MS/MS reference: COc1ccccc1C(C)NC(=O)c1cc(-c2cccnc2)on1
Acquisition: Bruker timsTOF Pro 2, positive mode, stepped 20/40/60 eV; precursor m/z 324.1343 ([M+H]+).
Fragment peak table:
0-5%:
80.0496 [C5H6N+] 105.0705 [C8H9+] 119.0610 [C7H7N2+]
5-30%:
79.0421 [C5H5N+] 129.0452 [C8H5N2+] 135.0809 [C9H11O+] 324.1351 [C18H18N3O3+]
30-100%:
147.0561 [C8H7N2O+]
